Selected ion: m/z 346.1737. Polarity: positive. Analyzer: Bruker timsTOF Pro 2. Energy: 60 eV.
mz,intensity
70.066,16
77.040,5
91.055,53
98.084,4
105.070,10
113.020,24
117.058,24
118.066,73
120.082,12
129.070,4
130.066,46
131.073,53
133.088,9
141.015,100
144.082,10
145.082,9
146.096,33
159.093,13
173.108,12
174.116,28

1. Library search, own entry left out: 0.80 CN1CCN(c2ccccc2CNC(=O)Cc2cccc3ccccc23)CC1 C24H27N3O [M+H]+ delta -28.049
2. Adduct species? [M+H]+
3. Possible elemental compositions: C12H28ClN3O6 (-0.7 ppm), C11H20FN9O3 (-2.6 ppm), C19H21F2N3O (+3.3 ppm), C9H25FN7O4P (-7.4 ppm), C12H27NO10 (+8.5 ppm); 45 CHNOPSFCl formulas within 10 ppm
4. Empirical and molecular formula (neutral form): C19H21F2N3O
5. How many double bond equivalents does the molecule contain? 10
6. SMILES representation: CN1CCN(c2ccccc2CNC(=O)c2ccc(F)cc2F)CC1
